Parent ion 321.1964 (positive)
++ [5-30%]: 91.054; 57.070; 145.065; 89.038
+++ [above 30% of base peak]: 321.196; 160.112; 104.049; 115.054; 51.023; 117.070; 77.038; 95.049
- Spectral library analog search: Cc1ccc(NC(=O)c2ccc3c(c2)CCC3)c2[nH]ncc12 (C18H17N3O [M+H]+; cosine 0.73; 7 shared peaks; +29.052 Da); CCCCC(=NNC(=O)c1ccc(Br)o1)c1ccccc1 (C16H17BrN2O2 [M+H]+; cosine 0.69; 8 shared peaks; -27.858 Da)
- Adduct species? [M+H]+
- Which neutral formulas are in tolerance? C21H24N2O (+0.8 ppm), C8H23F3N8O2 (-1.5 ppm), C13H28N4O3S (+2.8 ppm), C19H29O2P (-4.4 ppm), C20H29ClO (-4.9 ppm); 11 CHNOPSFCl formulas within 5 ppm
- Formula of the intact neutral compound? C21H24N2O
- Assigned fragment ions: 160.112 C11H14N+; 117.070 C9H9+; 115.054 C9H7+; 104.049 C7H6N+; 91.054 C7H7+; 77.038 C6H5+; 57.070 C4H9+; 51.023 C4H3+
- What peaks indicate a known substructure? 91.054 = benzyl/tropylium; 77.038 = phenyl; 57.070 = butyl cation
- Please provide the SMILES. c1ccccc1C1CC1C(=O)NN=C(CC(C)C)c1ccccc1
- Name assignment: N'-(3-methyl-1-phenylbutylidene)-2-phenylcyclopropanecarbohydrazide
- Which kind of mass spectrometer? Orbitrap ID-X, MSn scans merged into one pseudo-MS2
- Which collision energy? NCE 20/30/40/60 merged
